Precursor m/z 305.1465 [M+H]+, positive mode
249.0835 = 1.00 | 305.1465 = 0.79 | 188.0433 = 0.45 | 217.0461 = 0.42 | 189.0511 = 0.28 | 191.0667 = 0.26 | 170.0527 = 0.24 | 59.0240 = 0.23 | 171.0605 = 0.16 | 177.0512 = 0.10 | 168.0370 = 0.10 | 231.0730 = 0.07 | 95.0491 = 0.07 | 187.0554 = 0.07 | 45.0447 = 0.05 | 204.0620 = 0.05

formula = C17H18F2N2O
neutral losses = C4H8 (butene) to 249.0835
rdbe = 9
smiles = CCCCNNC(=O)c1ccc(-c2cccc(F)c2F)cc1
instrument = Orbitrap ID-X, MSn scans merged into one pseudo-MS2
collision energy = merged NCE 20/30/40/60
